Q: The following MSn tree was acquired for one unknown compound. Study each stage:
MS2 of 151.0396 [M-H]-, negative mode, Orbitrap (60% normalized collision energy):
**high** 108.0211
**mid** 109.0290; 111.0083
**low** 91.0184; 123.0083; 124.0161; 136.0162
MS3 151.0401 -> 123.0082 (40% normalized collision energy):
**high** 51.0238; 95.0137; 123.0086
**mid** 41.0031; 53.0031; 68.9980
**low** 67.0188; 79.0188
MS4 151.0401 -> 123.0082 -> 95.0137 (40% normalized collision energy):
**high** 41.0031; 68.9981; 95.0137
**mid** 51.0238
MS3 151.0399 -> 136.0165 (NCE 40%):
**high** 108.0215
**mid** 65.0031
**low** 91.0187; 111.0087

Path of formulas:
C8H7O3- -(C2H4)-> C6H3O3- -(CO)-> C5H3O2-
C8H7O3- -(CH3)-> C7H4O3-
1. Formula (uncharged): C8H8O3
2. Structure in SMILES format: CC(=O)c1ccc(O)c(O)c1
3. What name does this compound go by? 3',4'-Dihydroxyacetophenone
4. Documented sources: Picea obovata, Picea glauca
